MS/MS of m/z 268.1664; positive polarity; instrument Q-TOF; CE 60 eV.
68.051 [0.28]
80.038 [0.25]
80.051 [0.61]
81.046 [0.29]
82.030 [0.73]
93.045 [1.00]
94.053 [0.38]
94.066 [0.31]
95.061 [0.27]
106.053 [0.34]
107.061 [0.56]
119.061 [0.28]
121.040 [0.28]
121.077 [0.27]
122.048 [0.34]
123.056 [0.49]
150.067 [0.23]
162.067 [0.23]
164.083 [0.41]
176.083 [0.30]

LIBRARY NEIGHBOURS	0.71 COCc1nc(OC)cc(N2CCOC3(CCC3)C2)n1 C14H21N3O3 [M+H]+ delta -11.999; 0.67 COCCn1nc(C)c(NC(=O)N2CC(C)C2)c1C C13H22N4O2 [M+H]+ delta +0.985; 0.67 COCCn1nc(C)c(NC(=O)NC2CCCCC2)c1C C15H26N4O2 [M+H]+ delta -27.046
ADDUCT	[M+H]+
NEUTRAL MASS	267.1583
CANDIDATE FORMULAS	C13H21N3O3 (+3.1 ppm), C12H26ClNO3 (-3.7 ppm), C13H24ClF2N (+9.7 ppm); 11 CHNOPSFCl formulas within 10 ppm
FORMULA	C13H21N3O3
FRAGMENTS	164.083 C8H10N3O+; 123.056 C6H7N2O+; 107.061 C6H7N2+; 93.045 C5H5N2+; 80.051 C5H6N+
GROUPS	methoxy, pyrimidine
NAME	4-[6-methoxy-2-(methoxymethyl)pyrimidin-4-yl]-2-methyl-1,4-oxazepane
SMILES	COCc1nc(OC)cc(N2CCCOC(C)C2)n1
